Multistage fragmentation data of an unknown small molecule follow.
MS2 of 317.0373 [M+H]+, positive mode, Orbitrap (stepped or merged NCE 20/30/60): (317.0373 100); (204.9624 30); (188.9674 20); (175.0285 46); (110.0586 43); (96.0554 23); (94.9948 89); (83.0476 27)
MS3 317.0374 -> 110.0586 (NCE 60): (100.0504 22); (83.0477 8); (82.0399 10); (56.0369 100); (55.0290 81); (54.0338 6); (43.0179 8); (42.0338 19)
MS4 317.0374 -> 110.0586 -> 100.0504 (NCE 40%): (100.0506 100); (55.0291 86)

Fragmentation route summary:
C10H13N4O4S2+ -(C6H7O4S2)-> C4H6N4+
Candidate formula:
C10H12N4O4S2
Give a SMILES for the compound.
Cc1cc(S(=O)(=O)NCCc2ncn[nH]2)sc1C(=O)O
